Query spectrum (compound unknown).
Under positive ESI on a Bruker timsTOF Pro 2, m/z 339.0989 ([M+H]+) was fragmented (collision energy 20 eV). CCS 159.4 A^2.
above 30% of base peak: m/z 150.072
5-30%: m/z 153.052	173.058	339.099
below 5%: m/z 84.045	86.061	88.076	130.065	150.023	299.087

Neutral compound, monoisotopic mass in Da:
338.0912
Any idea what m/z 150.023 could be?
C4H8NO3S+
Neutral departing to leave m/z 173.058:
C4H10N2O3S
Top-ranked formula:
C13H17F3N2O3S
Groups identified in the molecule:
sulfonamide, benzene ring, morpholine, trifluoromethyl
Best-matching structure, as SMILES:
O=S(=O)(NCCc1ccccc1C(F)(F)F)N1CCOCC1
